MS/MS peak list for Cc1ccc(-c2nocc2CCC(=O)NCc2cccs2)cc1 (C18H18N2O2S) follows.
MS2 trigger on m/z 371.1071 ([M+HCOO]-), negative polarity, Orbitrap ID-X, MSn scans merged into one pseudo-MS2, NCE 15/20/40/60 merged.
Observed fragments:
mz: 41.0031 44.9976 69.0345 82.9961 86.9910 166.0330 208.0432
intensity: 2 100 5 15 4 26 16
label: [C2HO-] - [C4H5O-] [C4H3S-] - [C8H8NOS-] -
